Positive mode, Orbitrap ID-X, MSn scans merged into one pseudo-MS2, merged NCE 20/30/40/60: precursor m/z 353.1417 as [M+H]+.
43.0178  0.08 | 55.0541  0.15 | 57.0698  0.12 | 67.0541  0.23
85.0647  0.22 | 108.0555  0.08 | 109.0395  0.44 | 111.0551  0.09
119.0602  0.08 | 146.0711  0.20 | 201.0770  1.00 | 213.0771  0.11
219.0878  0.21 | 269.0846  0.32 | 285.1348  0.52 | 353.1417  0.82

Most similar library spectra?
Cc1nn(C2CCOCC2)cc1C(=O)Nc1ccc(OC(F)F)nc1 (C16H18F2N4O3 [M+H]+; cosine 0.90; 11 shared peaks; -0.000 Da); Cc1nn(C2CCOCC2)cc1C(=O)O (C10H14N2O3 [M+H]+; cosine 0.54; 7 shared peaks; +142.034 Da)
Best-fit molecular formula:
C16H18F2N4O3
Q: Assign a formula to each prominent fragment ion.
285.1348 C15H17N4O2+; 269.0846 C11H11F2N4O2+; 201.0770 C10H9N4O+; 109.0395 C5H5N2O+; 67.0541 C5H7+
Peaks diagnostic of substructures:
57.0698 = butyl cation
Top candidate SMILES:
Cc1c(C(=O)Nc2ccc(OC(F)F)nc2)cnn1C1CCOCC1
What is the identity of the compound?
N-[6-(difluoromethoxy)pyridin-3-yl]-5-methyl-1-(oxan-4-yl)-1H-pyrazole-4-carboxamide
